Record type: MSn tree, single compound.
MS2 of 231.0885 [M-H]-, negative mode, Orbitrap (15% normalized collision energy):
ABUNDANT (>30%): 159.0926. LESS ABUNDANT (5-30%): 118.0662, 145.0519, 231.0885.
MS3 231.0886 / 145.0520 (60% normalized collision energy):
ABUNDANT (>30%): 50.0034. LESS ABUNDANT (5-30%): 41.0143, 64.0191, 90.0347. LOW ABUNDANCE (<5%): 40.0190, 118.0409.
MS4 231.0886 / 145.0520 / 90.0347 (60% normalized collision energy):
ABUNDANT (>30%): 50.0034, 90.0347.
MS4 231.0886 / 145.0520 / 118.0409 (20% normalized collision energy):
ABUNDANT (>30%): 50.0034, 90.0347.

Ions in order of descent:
C11H11N4O2-, minus C4H6O2 gives C7H5N4-, minus CHN3 gives C6H4N-
C11H11N4O2-, minus C4H6O2 gives C7H5N4-, minus CHN gives C6H4N3-
{"formula": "C11H12N4O2", "smiles": "C(=O)(O)C(C)(C)n1cc(-c2ccccn2)nn1"}
